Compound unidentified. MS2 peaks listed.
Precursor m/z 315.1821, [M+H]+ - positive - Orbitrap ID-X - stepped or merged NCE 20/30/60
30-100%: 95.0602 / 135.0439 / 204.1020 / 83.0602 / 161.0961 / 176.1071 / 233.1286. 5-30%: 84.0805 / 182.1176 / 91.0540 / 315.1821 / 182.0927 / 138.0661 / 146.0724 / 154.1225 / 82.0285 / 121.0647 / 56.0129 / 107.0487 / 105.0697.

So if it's [M+H]+, the molecule itself is 315.1821 - 1.0073 = 314.1748 Da.
Considering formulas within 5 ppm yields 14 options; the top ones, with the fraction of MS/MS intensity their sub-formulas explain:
C17H22N4O2 +1.7 ppm, 100%
C14H23FN4O3 -1.9 ppm, 82%
C15H27N2O3P -3.5 ppm, 76%
C12H23ClN8 +4.5 ppm, 85%
No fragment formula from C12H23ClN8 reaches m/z 82.0285, yet C17H22N4O2 explains it as C4H4NO+.
Consensus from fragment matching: C17H22N4O2 (+1.7 ppm error, RDBE 9).
Major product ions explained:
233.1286 C13H17N2O2+, loss of C4H6N2
204.1020 C12H14NO2+, loss of C5H9N3
176.1071 C11H14NO+, loss of C6H9N3O
161.0961 C11H13O+, loss of C6H10N4O
146.0724 C10H10O+, loss of C7H13N4O
138.0661 C6H8N3O+, loss of C11H15NO
95.0602 C5H7N2+, loss of C12H16N2O2
91.0540 C7H7+, loss of C10H16N4O2; benzyl/tropylium
83.0602 C4H7N2+, loss of C13H16N2O2
Proposed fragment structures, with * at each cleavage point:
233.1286 *CNC(=O)N1CCCC1c1cccc(OC)c1
204.1020 *C(=O)N1CCCC1c1cccc(OC)c1
176.1071 *N1CCCC1c1cccc(OC)c1
161.0961 *CCCC(*)c1cccc(OC)c1
Correct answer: C1CCC(c2cccc(OC)c2)N1C(=O)NCc1cnn(C)c1 with formula C17H22N4O2
The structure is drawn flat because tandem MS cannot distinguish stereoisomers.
